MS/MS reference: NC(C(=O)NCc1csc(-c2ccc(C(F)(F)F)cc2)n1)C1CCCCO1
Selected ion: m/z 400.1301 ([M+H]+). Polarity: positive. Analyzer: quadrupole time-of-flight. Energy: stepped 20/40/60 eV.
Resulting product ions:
pk 70.996 8
pk 79.055 8
pk 97.065 78
pk 114.092 71
pk 242.025 99
pk 259.052 52
pk 355.109 6
pk 400.131 100
CCS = 191.7
